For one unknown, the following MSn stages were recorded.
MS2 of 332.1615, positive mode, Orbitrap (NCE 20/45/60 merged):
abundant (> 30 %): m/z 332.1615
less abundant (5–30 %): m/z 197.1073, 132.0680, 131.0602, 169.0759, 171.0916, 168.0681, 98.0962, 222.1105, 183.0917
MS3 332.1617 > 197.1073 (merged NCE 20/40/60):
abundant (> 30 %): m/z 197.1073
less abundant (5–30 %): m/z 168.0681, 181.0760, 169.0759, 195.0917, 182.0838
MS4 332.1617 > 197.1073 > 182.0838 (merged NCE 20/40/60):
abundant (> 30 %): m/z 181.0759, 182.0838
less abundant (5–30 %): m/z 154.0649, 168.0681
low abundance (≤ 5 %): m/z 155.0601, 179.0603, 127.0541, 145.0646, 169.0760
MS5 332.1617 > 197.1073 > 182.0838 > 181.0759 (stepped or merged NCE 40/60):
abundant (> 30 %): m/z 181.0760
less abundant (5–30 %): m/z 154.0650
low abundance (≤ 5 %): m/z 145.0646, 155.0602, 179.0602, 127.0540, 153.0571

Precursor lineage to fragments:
C18H18N7+ -(C5H5N5)-> C13H13N2+ -(CH3)-> C12H10N2+ -(H)-> C12H9N2+
Adduct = [M+H]+
Formula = C18H17N7
Smiles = c1cnc2nc(C3CCN(c4ccc5nncn5n4)CC3)ccc2c1
